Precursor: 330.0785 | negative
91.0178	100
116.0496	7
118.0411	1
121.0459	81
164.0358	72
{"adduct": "[M-H]-", "neutral_mass": "331.0856", "formula": "C17H14FNO5", "smiles": "C(=O)(O)CC(NC(=O)c1cccc2c1OCO2)c1ccc(F)cc1", "name": "3-[(1,3-dioxaindan-4-yl)formamido]-3-(4-fluorophenyl)propanoic acid", "instrument": "Bruker timsTOF Pro 2", "collision_energy": "40 eV", "ccs": "189.4"}
